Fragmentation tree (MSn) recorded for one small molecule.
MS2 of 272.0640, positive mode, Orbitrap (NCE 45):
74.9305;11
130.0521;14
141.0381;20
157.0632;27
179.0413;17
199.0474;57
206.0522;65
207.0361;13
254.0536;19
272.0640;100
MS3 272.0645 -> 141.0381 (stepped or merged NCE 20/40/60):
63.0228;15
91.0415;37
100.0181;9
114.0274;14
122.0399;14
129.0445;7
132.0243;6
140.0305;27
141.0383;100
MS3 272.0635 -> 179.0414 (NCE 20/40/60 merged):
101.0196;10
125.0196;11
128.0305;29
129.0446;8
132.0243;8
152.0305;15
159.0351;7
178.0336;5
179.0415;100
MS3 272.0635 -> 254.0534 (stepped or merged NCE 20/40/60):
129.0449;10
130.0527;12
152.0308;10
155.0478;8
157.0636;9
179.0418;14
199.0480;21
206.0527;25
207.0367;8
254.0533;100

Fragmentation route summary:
C11H9F3N3O2+ -(H2O)-> C11H7F3N3O+
adduct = [M+H]+
formula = C11H8F3N3O2
smiles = O=C(O)c1cc2nc(C3CC3)cc(C(F)(F)F)n2n1
